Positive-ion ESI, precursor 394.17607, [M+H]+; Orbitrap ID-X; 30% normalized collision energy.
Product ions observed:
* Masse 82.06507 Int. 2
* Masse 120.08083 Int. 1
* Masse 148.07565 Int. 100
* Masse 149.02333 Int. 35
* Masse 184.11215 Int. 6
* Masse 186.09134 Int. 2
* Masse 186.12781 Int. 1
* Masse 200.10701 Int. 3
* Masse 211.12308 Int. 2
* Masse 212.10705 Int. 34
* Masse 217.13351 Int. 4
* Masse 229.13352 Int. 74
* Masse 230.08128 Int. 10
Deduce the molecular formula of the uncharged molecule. C22H23N3O4
In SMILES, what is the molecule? Cc1ccc2c(c1)C(=O)NC1(CCN(C(=O)c3ccc4c(c3)OCO4)CC1)N2C
